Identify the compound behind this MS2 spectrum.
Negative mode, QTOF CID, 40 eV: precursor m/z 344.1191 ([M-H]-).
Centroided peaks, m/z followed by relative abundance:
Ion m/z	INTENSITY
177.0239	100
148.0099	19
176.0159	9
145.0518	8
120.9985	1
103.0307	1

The [M-H]- assignment implies a neutral mass of 344.1191 + 1.0073 = 345.1264 Da.
Of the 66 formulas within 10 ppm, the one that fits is C16H19N5O2S (+1.2 ppm, RDBE 10).
Product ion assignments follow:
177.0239 C7H5N4S-, loss of C9H13NO2
145.0518 C7H5N4-, loss of C9H13NO2S
Pieces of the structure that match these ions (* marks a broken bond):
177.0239 *Sc1n[nH]c(-c2ccccn2)n1
145.0518 *c1n[nH]c(-c2ccccn2)n1
The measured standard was 1-(oxan-4-yl)-3-{[5-(pyridin-2-yl)-1H-1,2,4-triazol-3-yl]sulfanyl}pyrrolidin-2-one (C16H19N5O2S), SMILES O=C1C(Sc2n[nH]c(-c3ccccn3)n2)CCN1C1CCOCC1.
